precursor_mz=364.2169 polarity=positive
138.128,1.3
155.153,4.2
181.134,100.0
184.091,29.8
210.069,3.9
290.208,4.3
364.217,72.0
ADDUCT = [M+H]+
CANDIDATE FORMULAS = C18H29N5OS (+0.9 ppm), C15H27F2N5O3 (+3.9 ppm), C17H34ClN3OS (-4.1 ppm), C13H29F4N5S (+4.5 ppm), C15H33N5OS2 (-8.3 ppm); 30 CHNOPSFCl formulas within 10 ppm
FORMULA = C18H29N5OS
FRAGMENTS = 210.069 C9H12N3OS+; 184.091 C8H14N3S+; 181.134 C10H17N2O+; 155.153 C9H19N2+
SMILES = n1ccsc1N1CCC(NC(=O)NC2CCN(C3CCC3)CC2)CC1
INSTRUMENT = Bruker timsTOF Pro 2
COLLISION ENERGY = 20 eV
CCS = 193.2
